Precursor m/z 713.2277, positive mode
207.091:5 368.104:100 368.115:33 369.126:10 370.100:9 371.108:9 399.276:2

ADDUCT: [2M+Na]+
FORMULA: C14H23N3O3S2
PRECURSOR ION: C28H46N6NaO6S4+
SMILES: CC(NC(=O)NC1CCS(=O)(=O)C1)c1nc(C(C)(C)C)cs1
INSTRUMENT: Bruker timsTOF Pro 2
COLLISION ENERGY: 40 eV
CCS: 267.5
